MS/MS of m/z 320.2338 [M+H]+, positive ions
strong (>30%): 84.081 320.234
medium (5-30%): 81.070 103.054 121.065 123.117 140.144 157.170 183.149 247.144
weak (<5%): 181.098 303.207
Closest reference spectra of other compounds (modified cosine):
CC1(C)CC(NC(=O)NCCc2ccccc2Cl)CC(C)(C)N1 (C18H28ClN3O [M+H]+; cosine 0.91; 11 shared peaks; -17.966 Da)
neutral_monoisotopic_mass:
319.2260
Chemical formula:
C18H29N3O2
Product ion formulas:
183.149 C10H19N2O+; 157.170 C9H21N2+; 123.117 C9H15+; 103.054 C8H7+; 84.081 C5H10N+
Loss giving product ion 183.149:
C8H11NO
Substructures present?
alcohol; secondary amine; urea; benzene ring; piperidine
Structure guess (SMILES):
CC1(C)CC(NC(=O)NC(CO)c2ccccc2)CC(C)(C)N1
Instrument:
Bruker timsTOF Pro 2
Energy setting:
20/40/60 eV combined
CCS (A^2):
180.1
